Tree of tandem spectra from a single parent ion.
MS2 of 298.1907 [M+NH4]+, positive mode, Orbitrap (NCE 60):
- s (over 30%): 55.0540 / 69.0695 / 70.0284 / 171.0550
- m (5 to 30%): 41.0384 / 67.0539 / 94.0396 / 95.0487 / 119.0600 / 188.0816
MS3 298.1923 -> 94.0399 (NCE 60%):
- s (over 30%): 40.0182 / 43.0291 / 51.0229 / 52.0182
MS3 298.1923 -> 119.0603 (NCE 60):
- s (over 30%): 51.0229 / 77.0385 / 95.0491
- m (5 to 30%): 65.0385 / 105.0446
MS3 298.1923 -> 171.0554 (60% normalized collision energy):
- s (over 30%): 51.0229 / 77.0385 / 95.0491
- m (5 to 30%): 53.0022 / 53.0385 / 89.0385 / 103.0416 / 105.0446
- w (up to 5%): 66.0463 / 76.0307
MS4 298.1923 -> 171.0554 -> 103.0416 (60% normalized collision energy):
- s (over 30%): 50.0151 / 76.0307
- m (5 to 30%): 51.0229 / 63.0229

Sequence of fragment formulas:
C18H24N3O+ -(C11H17NO)-> C7H7N2+
- Which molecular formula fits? C18H20N2O
- Proposed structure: NC(C(=O)N1CCCc2ccccc2C1)c1ccccc1
